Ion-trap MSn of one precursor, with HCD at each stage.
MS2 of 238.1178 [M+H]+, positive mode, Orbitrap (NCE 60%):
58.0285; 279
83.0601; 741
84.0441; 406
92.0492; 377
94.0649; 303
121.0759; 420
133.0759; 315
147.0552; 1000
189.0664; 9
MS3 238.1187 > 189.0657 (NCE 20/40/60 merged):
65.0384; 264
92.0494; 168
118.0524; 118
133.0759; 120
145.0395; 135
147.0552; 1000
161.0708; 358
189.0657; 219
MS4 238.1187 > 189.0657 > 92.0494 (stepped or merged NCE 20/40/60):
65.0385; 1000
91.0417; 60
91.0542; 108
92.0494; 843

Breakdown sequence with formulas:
C11H16N3O3+ -(CH7NO)-> C10H9N2O2+ -(C4H3NO2)-> C6H6N+
1. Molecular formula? C11H15N3O3
2. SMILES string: CN1C(=O)CCC(C(=O)O)C1c1ccnn1C
